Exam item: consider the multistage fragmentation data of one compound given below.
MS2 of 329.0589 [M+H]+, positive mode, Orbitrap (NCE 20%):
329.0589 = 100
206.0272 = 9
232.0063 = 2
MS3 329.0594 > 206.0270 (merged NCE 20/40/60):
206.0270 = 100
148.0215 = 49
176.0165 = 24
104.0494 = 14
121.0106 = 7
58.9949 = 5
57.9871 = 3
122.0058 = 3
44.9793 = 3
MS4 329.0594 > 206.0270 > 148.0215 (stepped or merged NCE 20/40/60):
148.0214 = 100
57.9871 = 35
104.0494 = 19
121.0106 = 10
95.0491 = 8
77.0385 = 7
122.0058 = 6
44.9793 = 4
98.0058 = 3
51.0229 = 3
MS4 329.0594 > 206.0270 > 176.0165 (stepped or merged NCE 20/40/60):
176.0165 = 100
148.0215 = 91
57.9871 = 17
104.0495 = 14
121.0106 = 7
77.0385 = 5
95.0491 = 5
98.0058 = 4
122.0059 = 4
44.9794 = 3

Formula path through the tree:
C16H13N2O4S+ -(C6H5NO2)-> C10H8NO2S+ -(C2H2O2)-> C8H6NS+
C16H13N2O4S+ -(C6H5NO2)-> C10H8NO2S+ -(CH2O)-> C9H6NOS+
- What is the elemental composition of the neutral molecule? C16H12N2O4S
- Resolved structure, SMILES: O=C(NCc1ccoc1)c1cnc(-c2ccc3c(c2)OCO3)s1
